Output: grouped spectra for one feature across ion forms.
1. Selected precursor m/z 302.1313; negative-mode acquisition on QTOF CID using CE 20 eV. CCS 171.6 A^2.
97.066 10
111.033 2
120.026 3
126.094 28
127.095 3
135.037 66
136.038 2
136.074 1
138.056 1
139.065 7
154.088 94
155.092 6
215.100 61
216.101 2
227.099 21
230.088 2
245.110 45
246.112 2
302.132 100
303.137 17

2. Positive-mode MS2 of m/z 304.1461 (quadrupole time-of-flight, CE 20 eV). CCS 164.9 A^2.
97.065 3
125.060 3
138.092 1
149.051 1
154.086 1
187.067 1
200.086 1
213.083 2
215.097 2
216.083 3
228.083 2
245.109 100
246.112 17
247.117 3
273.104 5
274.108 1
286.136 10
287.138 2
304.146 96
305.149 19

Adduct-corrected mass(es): 303.1386 from 302.1313 as [M-H]-; 303.1388 from 304.1461 as [M+H]+.
formula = C16H18FN3O2
fragments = from the [M-H]- precursor, 245.110 C14H14FN2O-, 215.100 C13H12FN2-, 154.088 C8H12NO2-, 135.037 C7H4FN2-, 126.094 C7H12NO-
smiles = CNC(=O)C12CCOCC1CN(c1cccc(F)c1C#N)C2
